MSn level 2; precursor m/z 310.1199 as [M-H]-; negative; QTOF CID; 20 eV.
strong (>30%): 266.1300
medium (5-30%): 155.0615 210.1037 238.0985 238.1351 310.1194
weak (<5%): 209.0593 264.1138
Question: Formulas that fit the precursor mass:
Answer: C17H17N3O3 (+0.6 ppm), C15H19F2N3S (+1.3 ppm), C10H17N9OS (-1.6 ppm), C10H22FN5OS2 (+7.1 ppm), C15H14FN7 (-7.4 ppm); 38 CHNOPSFCl formulas within 10 ppm
Question: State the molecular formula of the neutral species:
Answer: C17H17N3O3
Question: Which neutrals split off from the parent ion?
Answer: CO2 (carbon dioxide) to 266.1300
Question: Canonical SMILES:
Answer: O=C(O)CN(C(=O)c1cnc(-c2ccccc2)nc1)C1CCC1
